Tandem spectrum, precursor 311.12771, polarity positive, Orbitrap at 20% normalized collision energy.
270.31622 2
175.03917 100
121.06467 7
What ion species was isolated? [M+H]+. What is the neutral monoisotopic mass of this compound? 310.1205. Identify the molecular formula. C19H18O4. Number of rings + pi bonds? 11. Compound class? Benzene and substituted derivatives / Butyrophenones. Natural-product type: Shikimates and Phenylpropanoids; Flavonoids; Chalcones. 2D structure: COc1c(C(=O)CC(OC)c2ccccc2)ccc2occc12. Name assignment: Ovalitenin B. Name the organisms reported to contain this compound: Pongamia pinnata.
